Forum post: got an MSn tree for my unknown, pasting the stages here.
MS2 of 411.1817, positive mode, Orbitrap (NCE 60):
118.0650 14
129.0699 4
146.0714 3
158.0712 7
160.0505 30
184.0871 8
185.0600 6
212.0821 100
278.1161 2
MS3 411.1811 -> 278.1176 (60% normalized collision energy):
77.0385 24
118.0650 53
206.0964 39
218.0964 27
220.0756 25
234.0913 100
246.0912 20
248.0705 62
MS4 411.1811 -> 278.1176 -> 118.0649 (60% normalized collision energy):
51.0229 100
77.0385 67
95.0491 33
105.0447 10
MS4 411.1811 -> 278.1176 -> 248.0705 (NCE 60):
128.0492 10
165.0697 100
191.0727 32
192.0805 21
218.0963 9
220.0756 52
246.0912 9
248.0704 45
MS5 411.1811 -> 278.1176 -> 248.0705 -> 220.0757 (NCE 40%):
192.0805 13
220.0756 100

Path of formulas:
C25H23N4O2+ -(C7H7N3)-> C18H16NO2+ -(C10H8O2)-> C8H8N+
C25H23N4O2+ -(C7H7N3)-> C18H16NO2+ -(C2H6)-> C16H10NO2+ -(CO)-> C15H10NO+
Adduct	[M+H]+
Formula	C25H22N4O2
Smiles	c1cccc(C2C(C(=O)Nc3ccccc3)=C(C)Nc3nc4ccccc4n32)c1OC
